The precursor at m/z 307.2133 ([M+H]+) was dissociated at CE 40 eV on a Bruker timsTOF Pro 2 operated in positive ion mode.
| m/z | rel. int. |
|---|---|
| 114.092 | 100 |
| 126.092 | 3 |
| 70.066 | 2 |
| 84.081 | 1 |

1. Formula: C16H26N4O2
2. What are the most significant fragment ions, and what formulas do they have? 114.092 C6H12NO+
3. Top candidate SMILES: CC(C(=O)N1CCCCC1Cn1cccn1)N1CCOCC1
4. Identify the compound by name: 2-(morpholin-4-yl)-1-{2-[(1H-pyrazol-1-yl)methyl]piperidin-1-yl}propan-1-one
